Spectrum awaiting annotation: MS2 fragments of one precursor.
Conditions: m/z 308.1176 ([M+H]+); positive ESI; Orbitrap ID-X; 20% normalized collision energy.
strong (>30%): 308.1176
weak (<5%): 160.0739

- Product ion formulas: 160.0739 C8H8N4+
- Identify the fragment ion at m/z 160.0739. C8H8N4+
- What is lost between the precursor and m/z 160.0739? C5H10NO2S
- Neutral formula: C13H17N5O2S
- Identify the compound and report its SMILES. CN(C1CCN(c2ncnc3ncccc23)C1)S(C)(=O)=O
